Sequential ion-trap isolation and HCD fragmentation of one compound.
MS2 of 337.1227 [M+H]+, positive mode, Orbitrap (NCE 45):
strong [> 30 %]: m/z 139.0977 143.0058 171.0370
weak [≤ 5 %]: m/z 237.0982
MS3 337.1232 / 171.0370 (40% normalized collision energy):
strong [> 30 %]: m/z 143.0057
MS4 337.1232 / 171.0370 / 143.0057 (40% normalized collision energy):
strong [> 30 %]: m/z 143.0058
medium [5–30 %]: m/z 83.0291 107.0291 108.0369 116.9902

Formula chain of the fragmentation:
C16H19ClFN4O+, minus C7H10N4O gives C9H9ClF+, minus C2H4 gives C7H5ClF+
Q: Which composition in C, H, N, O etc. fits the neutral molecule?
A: C16H18ClFN4O
Q: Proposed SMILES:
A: Cc1nnc(NC(=O)C(C)(C)c2ccc(Cl)cc2F)n1C1CC1
